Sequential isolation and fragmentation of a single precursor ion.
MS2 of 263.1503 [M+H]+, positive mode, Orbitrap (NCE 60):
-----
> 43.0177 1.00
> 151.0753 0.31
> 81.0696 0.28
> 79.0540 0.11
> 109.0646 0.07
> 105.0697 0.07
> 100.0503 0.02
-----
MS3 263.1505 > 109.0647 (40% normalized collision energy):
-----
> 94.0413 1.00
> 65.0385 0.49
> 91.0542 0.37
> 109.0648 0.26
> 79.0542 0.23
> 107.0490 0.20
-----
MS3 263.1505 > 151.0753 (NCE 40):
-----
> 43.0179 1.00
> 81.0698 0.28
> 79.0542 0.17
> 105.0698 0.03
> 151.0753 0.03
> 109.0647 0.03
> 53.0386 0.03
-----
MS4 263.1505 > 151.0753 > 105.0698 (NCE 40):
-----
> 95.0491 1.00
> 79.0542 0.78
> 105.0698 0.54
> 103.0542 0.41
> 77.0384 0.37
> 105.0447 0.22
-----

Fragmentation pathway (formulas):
C13H19N4O2+ -(C6H10N4O)-> C7H9O+
C13H19N4O2+ -(C4H8N4)-> C9H11O2+ -(CH2O2)-> C8H9+
1. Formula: C13H18N4O2
2. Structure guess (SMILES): Cc1oc(C(C)C)cc1C(=O)N(C)Cc1ncn[nH]1
